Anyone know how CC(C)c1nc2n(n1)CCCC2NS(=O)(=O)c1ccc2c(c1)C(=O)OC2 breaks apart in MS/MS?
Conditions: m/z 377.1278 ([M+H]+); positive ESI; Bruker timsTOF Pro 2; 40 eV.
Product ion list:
strong (>30%): 164.1192 [C9H14N3+]
medium (5-30%): 68.0499 [C4H6N+] 97.0768 122.0721 [C6H8N3+]
weak (<5%): 95.0610 [C5H7N2+] 377.1266 [C17H21N4O4S+]
